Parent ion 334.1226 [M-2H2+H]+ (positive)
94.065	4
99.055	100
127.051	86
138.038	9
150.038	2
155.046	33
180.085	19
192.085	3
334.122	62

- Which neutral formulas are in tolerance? C9H23N9OS2 (-0.2 ppm), C16H23N3O3S (+1.8 ppm), C11H18F3N7O2 (-2.3 ppm), C9H20FN9O2S (+6.4 ppm), C12H19N9OS (+9.8 ppm); 47 CHNOPSFCl formulas within 10 ppm
- What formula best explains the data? C16H23N3O3S
- What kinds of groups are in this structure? sulfonamide, urea, benzene ring, pyrrolidine
- Molecular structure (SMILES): CCNS(=O)(=O)c1cccc(CNC(=O)N2CC3CCC3C2)c1
- Which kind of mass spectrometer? Bruker timsTOF Pro 2
- Collision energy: stepped 20/40/60 eV
- Collision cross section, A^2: 170.4
